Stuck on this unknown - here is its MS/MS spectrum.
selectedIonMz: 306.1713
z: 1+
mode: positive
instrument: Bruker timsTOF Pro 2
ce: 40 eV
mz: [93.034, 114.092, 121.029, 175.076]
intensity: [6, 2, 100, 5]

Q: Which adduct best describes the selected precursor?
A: [M+H]+
Q: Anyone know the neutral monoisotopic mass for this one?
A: 305.1627
Q: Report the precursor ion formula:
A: C17H24NO4+
Q: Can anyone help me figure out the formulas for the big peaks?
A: 175.076 C11H11O2+; 121.029 C7H5O2+; 93.034 C6H5O+
Q: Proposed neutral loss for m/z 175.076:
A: C6H13NO2
Q: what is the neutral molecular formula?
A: C17H23NO4
Q: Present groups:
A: amide; alcohol; methoxy; benzene ring; pyrrolidine
Q: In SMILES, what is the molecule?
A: COC1CC(CO)N(C(=O)c2ccc(OCC3CC3)cc2)C1
